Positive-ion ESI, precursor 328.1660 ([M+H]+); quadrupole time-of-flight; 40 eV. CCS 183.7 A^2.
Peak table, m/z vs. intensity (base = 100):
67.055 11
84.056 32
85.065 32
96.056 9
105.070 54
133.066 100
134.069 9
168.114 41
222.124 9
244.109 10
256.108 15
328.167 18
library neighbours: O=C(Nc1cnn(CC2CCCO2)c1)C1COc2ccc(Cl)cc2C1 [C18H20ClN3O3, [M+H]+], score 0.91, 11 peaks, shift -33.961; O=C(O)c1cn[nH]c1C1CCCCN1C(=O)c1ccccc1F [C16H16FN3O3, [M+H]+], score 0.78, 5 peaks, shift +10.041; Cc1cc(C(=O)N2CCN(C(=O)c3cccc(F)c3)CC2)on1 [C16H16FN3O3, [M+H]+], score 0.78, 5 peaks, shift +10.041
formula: C18H21N3O3
smiles: O=C(Nc1cnn(CC2CCCO2)c1)C1COc2ccccc2C1
